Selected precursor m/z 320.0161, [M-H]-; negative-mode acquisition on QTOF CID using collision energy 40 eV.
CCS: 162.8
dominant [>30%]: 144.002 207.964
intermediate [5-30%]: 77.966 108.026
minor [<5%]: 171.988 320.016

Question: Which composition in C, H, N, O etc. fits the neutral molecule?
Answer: C12H13ClFNO4S
Question: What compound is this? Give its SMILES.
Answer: O=C(O)C1CCC(NS(=O)(=O)c2cc(F)ccc2Cl)C1
